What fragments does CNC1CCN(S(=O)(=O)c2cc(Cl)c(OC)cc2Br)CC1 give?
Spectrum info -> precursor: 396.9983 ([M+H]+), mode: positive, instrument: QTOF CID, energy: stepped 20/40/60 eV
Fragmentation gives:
intense, above 30% of base peak:
82.0656 [C5H8N+]; 171.0652; 218.9188 [C7H5BrClO+]
faint, below 5%:
159.0249; 345.0006
